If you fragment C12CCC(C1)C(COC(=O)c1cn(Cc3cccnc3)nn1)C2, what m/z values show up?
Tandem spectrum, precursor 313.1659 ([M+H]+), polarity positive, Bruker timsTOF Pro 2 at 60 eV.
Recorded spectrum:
Faint, below 5%: 65.039 [C5H5+], 66.047 [C5H6+], 67.055 [C5H7+], 78.034 [C5H4N+] | Moderate, 5-30%: 67.042, 92.050 [C6H6N+] | Intense, above 30% of base peak: 93.058 [C6H7N+]
Collision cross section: 195.7
